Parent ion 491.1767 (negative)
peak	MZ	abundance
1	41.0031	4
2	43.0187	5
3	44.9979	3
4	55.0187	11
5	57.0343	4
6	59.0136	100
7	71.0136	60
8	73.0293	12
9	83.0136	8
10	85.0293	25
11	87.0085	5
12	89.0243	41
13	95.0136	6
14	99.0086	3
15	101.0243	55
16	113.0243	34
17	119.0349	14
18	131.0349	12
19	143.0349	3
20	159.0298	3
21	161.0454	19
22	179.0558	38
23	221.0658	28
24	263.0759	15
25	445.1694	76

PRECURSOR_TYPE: [M+HCOO]-. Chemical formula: C20H30O11. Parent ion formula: C21H31O13-. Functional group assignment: alcohol; glycoside; benzene ring. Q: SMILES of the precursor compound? OCC1OC(OC2C(OCCc3ccccc3)OC(CO)C(O)C2O)C(O)C(O)C1O. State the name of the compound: Phenethyl sophoroside. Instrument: Orbitrap ID-X, MSn scans merged into one pseudo-MS2. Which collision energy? stepped or merged NCE 15/20/40/60.
